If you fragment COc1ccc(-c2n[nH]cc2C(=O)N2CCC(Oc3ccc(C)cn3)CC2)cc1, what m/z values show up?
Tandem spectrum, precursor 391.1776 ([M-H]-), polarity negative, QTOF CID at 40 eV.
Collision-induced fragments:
strong (>30%): 267.1014 376.1553 [C21H20N4O3-] 186.0430 [C10H6N2O2-] 282.1235 [C16H16N3O2-] 108.0455 [C6H6NO-]
medium (5-30%): 158.0482 [C9H6N2O-] 130.0435 185.0345 [C10H5N2O2-] 282.1324
CCS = 207.7
